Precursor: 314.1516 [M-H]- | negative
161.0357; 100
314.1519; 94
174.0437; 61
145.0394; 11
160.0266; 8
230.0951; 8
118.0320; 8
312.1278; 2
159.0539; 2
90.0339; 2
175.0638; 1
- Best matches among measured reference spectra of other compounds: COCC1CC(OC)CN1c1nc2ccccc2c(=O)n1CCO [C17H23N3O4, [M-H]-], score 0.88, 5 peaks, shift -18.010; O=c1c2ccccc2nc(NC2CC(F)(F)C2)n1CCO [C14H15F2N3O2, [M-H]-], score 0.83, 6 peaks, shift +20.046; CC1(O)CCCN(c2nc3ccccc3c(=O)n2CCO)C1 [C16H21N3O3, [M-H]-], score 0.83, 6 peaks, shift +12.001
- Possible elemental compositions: C12H24F3N3OS (-1.1 ppm), C17H21N3O3 (+1.9 ppm), C11H22N7O2P (+5.1 ppm), C17H21F4N (-6.8 ppm); 34 CHNOPSFCl formulas within 10 ppm
- Formula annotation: C17H21N3O3
- Which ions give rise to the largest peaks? 230.0951 C12H12N3O2-; 145.0394 C8H5N2O-
- Compute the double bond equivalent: 9
- Structural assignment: O=c1c2ccccc2nc(N2CCOCC3(CC3)C2)n1CCO
- Instrument: Bruker timsTOF Pro 2
- Which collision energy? 40 eV
- CCS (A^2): 174.0
